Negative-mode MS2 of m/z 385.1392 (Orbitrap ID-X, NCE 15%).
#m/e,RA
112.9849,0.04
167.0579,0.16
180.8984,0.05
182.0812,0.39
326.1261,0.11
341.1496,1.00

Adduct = [M-H]-
Neutral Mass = 386.1478
Precursor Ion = C20H21N2O6-
Fragments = 341.1496 C19H21N2O4-; 326.1261 C18H18N2O4-; 182.0812 C9H12NO3-; 167.0579 C8H9NO3-
Neutral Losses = CO2 (carbon dioxide) to 341.1496
Formula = C20H22N2O6
Rdbe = 11
Groups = amide; methoxy; carbamate; benzene ring
Smiles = COc1cc(N2CC(CNC(=O)c3ccccc3)OC2=O)cc(OC)c1OC
